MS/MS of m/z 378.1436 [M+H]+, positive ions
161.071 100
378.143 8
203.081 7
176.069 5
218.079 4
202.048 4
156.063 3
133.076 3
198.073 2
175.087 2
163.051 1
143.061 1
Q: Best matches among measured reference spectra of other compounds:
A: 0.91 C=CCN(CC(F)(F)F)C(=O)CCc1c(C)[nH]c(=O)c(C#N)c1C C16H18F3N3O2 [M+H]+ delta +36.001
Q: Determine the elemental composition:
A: C19H18F3N3O2
Q: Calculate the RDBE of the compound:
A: 11
Q: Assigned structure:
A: c1(CCC(=O)N(CC(F)F)c2ccccc2F)c(C)[nH]c(=O)c(C#N)c1C
Q: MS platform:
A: Bruker timsTOF Pro 2
Q: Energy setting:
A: 40 eV
Q: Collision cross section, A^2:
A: 180.2
